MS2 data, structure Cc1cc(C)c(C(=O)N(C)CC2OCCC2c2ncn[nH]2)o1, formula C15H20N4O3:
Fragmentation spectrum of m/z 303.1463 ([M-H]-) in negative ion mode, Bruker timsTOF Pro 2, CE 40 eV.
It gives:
181.1090   11 C8H13N4O-
152.0718   13 C8H10NO2-
135.0686   10 C6H7N4-
122.0723   8 C6H8N3-
120.0569   88 C6H6N3-
107.0468   7
95.0497   100 C6H7O-
93.0336   5 C6H5O-
